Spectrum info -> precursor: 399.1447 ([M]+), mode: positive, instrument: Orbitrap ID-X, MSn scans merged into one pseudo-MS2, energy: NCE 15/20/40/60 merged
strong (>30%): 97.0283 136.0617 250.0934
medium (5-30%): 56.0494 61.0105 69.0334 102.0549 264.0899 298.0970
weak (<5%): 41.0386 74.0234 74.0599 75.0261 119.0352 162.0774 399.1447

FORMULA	C15H23N6O5S+
NAME	S-adenosyl-L-methionine
SMILES	C[S+](CCC(N)C(=O)O)CC1OC(n2cnc3c(N)ncnc32)C(O)C1O
